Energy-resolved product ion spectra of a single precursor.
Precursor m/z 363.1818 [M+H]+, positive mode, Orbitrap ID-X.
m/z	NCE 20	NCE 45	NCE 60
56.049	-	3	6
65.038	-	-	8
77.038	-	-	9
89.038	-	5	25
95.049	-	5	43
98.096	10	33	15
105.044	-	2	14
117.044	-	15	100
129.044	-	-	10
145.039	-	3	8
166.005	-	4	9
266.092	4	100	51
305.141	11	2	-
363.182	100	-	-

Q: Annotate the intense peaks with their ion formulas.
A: 305.141 C18H17N4O+, 266.092 C15H12N3O2+, 129.044 C8H5N2+, 98.096 C6H12N+, 95.049 C6H7O+
Q: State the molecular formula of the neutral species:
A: C21H22N4O2
Q: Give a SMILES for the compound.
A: CC1CN(C(=O)c2nc(-c3ccccc3)n(-c3ccccc3)n2)CC(C)O1
